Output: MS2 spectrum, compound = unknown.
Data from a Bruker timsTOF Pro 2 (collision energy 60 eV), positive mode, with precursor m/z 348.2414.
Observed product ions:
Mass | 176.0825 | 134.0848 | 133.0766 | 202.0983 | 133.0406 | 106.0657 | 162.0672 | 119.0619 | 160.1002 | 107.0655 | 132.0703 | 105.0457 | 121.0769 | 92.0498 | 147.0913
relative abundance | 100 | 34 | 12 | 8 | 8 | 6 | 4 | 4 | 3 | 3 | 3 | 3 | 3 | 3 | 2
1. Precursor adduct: [M+H]+
2. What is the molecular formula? C18H29N5O2
3. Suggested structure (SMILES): COC1CCCN(C(=O)NCc2ccc(N3CCN(C)CC3)nc2)C1
